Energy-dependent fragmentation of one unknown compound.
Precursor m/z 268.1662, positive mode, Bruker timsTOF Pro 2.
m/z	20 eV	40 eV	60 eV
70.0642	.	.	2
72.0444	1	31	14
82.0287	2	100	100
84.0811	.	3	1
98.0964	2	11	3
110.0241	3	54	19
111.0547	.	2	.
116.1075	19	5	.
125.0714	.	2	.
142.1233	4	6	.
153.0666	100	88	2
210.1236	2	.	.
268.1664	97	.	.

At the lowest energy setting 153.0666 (C7H9N2O2+) is the base peak; at the highest, 82.0287 (C4H4NO+) is.
Q: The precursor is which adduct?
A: [M+H]+
Q: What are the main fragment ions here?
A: 153.0666 C7H9N2O2+, 116.1075 C6H14NO+, 110.0241 C5H4NO2+, 98.0964 C6H12N+, 82.0287 C4H4NO+, 72.0444 C3H6NO+
Q: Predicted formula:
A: C13H21N3O3
Q: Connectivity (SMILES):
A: c1c(C)noc1C(=O)NCCN1CC(C)OC(C)C1
